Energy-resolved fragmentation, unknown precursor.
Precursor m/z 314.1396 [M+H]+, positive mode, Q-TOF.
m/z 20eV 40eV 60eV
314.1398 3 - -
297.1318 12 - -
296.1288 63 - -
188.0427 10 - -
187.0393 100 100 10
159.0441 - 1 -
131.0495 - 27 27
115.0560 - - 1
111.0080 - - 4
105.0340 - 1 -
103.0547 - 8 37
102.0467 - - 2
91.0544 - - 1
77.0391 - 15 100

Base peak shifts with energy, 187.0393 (C11H7O3+) first, then 77.0391 (C6H5+) at the top of the ramp.
{"fragments": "296.1288 C18H18NO3+, 187.0393 C11H7O3+, 131.0495 C9H7O+, 77.0391 C6H5+", "formula": "C18H19NO4", "smiles": "C1(C2(O)CCN(C(=O)c3ccc(Oc4ccccc4)o3)C2)CC1"}
